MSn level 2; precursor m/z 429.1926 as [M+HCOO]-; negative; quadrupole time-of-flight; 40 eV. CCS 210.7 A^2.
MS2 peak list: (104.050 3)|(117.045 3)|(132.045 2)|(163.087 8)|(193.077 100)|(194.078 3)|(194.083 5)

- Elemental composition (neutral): C24H24N4O
- Any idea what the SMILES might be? CC(c1ccc(-n2cnc3ccccc32)cc1)N(C)C(=O)NCc1ccccc1
